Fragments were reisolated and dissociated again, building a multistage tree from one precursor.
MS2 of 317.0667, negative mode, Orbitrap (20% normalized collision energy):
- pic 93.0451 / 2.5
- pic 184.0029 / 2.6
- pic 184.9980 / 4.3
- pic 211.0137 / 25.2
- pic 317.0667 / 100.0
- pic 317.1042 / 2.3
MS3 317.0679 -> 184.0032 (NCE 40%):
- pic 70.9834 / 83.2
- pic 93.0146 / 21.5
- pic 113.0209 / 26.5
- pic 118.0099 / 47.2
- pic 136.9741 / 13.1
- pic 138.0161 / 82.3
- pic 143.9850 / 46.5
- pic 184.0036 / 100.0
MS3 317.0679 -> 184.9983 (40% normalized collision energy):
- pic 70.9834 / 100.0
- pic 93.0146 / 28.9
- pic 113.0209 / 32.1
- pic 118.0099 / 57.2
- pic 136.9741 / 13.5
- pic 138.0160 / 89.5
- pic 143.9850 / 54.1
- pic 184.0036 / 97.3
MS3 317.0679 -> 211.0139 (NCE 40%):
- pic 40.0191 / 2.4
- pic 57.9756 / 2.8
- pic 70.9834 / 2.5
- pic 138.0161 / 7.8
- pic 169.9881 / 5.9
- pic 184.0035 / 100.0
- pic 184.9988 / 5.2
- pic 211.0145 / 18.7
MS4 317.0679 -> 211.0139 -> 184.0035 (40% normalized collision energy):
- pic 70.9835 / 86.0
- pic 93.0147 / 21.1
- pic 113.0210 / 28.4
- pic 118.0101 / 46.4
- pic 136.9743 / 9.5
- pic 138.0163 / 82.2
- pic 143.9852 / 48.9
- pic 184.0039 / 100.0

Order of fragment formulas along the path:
C15H11F2N4S- -(C7H7N3)-> C8H4F2NS-
C15H11F2N4S- -(C8H8N2)-> C7H3F2N2S-
C15H11F2N4S- -(C6H6N2)-> C9H5F2N2S- -(CHN)-> C8H4F2NS-
1. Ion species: [M-H]-
2. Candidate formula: C15H12F2N4S
3. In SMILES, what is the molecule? Fc1cc(F)c2nc(NC3CN(c4ccccn4)C3)sc2c1
4. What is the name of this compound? 4,6-difluoro-N-[1-(pyridin-2-yl)azetidin-3-yl]-1,3-benzothiazol-2-amine
